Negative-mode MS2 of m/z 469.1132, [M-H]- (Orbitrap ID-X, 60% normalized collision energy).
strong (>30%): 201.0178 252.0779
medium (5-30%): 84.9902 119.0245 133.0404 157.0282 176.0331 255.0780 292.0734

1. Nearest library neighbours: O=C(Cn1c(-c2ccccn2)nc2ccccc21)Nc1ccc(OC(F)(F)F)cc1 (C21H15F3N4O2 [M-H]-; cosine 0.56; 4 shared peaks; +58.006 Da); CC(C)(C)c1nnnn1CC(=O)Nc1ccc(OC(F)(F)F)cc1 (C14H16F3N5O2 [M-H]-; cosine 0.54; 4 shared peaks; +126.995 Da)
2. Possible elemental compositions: C23H17F3N4O4 (+0.6 ppm), C17H22N6O8S (-3.2 ppm), C13H33Cl2N6O2PS2 (-3.5 ppm), C17H28Cl2F4N2O2S (+4.3 ppm); 201 CHNOPSFCl formulas within 5 ppm
3. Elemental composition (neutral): C23H17F3N4O4
4. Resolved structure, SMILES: O=C(Cn1c(=O)n(Cc2ccccc2)c(=O)c2ncccc21)Nc1ccc(OC(F)(F)F)cc1
